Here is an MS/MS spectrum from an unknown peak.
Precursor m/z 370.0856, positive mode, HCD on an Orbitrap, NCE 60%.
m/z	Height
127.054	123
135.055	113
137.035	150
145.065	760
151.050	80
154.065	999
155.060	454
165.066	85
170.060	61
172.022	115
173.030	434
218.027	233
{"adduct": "[M+H]+", "formula": "C18H15N3O4S", "smiles": "COc1ncccc1NC(=O)CN1c2cccc3cccc(c23)S1(=O)=O"}
